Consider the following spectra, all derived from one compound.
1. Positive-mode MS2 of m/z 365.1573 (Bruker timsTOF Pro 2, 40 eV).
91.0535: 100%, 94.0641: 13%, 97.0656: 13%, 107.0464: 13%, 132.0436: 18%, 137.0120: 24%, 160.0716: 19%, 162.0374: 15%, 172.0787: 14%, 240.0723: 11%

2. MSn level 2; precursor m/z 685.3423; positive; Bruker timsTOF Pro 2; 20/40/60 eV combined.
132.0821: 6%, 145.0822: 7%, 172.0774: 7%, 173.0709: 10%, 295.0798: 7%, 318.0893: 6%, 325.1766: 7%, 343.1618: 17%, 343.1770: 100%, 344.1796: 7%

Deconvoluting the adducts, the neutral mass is 342.1681 from 365.1573 as [M+Na]+; 342.1675 from 685.3423 as [2M+H]+.
Suggest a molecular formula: C18H22N4O3. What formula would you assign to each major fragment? from the [2M+H]+ precursor, 343.1770 C18H23N4O3+. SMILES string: Cc1ccc(-n2nnc(C(=O)N(CC(C)C(=O)O)C3CC3)c2C)cc1.
